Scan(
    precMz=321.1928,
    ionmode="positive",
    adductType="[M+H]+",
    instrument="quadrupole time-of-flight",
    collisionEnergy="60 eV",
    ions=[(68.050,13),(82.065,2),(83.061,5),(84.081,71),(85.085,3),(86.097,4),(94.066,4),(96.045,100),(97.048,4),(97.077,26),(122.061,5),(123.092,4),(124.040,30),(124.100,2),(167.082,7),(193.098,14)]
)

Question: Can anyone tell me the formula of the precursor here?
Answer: C16H25N4O3+
Question: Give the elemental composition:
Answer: C16H24N4O3
Question: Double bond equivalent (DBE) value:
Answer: 7
Question: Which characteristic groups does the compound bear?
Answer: amide, lactam, tertiary amine, piperazine
Question: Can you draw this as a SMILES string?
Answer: Cc1nc(C)c(C(=O)N2CCN(C3CCCCNC3=O)CC2)o1
